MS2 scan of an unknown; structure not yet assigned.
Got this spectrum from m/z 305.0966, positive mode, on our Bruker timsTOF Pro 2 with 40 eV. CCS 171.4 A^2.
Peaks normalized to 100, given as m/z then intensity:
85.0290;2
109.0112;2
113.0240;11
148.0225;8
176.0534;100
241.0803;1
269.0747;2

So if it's [M+H]+, the molecule itself is 305.0966 - 1.0073 = 304.0893 Da.
Of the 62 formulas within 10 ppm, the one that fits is C15H16N2O3S (+3.8 ppm, RDBE 9).
Explaining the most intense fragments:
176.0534 C10H10NS+, loss of C5H7NO3
148.0225 C8H6NS+, loss of C7H11NO3
113.0240 C5H5O3+, loss of C10H12N2S
Matched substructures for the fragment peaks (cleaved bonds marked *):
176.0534 *CCCc1nc2ccccc2s1
148.0225 *Cc1nc2ccccc2s1
113.0240 *C(=O)C1CC1C(=O)O
Final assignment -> 2-{[3-(1,3-benzothiazol-2-yl)propyl]carbamoyl}cyclopropane-1-carboxylic acid, C15H16N2O3S, O=C(O)C1CC1C(=O)NCCCc1nc2ccccc2s1
